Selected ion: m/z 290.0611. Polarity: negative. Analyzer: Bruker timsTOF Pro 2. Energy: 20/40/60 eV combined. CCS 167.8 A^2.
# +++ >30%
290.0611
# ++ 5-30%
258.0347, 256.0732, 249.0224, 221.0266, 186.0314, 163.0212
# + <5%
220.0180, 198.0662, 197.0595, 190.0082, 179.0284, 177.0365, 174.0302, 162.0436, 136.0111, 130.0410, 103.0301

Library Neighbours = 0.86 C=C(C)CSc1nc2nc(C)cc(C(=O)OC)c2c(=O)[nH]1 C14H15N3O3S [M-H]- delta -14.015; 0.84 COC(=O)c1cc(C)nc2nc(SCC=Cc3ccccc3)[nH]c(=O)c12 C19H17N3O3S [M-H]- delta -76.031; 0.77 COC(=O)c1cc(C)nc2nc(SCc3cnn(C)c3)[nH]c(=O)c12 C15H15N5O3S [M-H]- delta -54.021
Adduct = [M-H]-
Candidate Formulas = C8H16F3N3OS2 (-1.1 ppm), C13H13N3O3S (+2.1 ppm), C11H15FNO5P (+4.1 ppm), C8H20Cl2N3O2P (+4.7 ppm), C10H11F2N3O5 (+5.8 ppm); 49 CHNOPSFCl formulas within 10 ppm
Formula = C13H13N3O3S
Fragments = 258.0347 C12H8N3O2S-, 249.0224 C10H7N3O3S-, 186.0314 C9H4N3O2-
Rdbe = 9
Smiles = C=CCSc1nc2nc(C)cc(C(=O)OC)c2c(=O)[nH]1
